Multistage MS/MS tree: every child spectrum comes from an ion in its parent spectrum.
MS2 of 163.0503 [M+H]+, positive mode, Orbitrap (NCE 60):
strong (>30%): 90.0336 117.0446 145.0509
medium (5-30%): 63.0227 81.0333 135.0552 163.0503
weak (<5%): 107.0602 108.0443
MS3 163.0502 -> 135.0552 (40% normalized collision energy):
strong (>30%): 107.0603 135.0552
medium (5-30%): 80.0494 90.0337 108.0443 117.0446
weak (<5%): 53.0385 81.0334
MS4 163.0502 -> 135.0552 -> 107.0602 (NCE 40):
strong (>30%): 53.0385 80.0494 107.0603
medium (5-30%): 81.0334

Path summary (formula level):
C8H7N2O2+ -(CO)-> C7H7N2O+ -(CO)-> C6H7N2+
Q: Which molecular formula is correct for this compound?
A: C8H6N2O2
Q: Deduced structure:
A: O=C(O)c1cccc2[nH]cnc12
